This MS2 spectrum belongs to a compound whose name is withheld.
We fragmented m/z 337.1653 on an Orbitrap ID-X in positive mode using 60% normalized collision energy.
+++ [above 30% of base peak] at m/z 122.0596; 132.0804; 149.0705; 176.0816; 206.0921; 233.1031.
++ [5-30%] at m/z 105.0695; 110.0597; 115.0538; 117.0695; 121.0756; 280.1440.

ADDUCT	[M+H]+
FORMULA	C19H20N4O2
SMILES	Cc1cnc2c(c1N1CCc3ccccc3C1)c(=O)n(C)c(=O)n2C
